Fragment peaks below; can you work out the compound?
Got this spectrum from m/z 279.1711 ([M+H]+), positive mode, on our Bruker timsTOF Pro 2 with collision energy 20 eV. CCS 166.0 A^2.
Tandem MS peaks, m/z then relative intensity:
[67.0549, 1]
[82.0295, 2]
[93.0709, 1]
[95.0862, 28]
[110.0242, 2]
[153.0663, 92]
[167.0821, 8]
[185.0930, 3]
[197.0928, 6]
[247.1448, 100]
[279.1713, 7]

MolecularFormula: C15H22N2O3
Which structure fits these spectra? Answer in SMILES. COCCN(CC1CC=CCC1)C(=O)c1cc(C)no1
